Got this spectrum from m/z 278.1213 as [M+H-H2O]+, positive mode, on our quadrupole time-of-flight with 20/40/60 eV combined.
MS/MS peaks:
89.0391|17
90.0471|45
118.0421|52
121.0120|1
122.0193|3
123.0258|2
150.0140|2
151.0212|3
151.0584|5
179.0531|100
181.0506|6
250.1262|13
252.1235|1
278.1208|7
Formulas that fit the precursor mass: C15H21NO3S (+1.3 ppm), C13H23F2NS2 (+2.0 ppm), C16H14FN5 (+4.3 ppm); 22 CHNOPSFCl formulas within 10 ppm
Provide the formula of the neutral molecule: C15H21NO3S
Major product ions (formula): 250.1262 C14H20NOS+, 179.0531 C10H11OS+, 118.0421 C8H6O+, 90.0471 C7H6+, 89.0391 C7H5+
Neutral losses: CO (carbon monoxide) to 250.1262
Canonical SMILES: CCSCc1ccc(C(=O)NCC(C)(C)C(=O)O)cc1
Exam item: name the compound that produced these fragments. 3-({4-[(ethylsulfanyl)methyl]phenyl}formamido)-2,2-dimethylpropanoic acid
